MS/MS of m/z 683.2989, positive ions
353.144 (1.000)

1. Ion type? [2M+Na]+
2. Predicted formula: C19H20F2N2O
3. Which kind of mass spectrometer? Bruker timsTOF Pro 2
4. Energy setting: 20/40/60 eV combined
5. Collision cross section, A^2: 270.6
